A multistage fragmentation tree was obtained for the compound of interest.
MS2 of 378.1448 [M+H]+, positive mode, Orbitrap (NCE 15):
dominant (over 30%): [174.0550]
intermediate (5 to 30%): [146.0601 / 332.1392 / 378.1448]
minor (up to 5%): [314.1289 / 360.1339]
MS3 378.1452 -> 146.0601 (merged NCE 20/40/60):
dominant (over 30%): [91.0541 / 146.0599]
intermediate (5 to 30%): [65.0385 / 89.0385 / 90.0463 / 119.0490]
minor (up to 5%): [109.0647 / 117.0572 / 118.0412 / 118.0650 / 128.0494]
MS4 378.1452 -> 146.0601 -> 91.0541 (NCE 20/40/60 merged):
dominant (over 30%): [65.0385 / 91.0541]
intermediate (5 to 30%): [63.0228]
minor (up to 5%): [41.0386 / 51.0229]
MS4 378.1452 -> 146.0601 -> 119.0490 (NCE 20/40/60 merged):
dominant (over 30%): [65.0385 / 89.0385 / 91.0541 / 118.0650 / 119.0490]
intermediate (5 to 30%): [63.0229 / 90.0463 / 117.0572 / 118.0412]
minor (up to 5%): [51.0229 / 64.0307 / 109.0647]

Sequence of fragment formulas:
C21H20N3O4+ -(C12H12N2O3)-> C9H8NO+ -(C2HNO)-> C7H7+
C21H20N3O4+ -(C12H12N2O3)-> C9H8NO+ -(CHN)-> C8H7O+
What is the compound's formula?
C21H19N3O4
Compound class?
Amino acids, peptides, and analogues
Top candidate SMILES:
O=C(CN1Cc2ccccc2C1=O)NC(Cc1c[nH]c2ccccc12)C(=O)O
